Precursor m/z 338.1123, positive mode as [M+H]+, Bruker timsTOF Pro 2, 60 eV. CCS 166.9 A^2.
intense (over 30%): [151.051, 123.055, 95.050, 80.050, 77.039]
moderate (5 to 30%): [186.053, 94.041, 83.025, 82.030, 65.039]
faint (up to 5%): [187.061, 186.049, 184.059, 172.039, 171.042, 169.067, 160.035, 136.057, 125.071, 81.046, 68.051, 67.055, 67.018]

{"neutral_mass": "337.1038", "fragments": "186.053 C9H7F3N+, 151.051 C7H7N2O2+, 123.055 C6H7N2O+", "formula": "C16H14F3N3O2", "rdbe": "10", "smiles": "Cc1n[nH]c(=O)c(C(=O)N2CCCc3c2cc(F)c(F)c3F)c1C"}
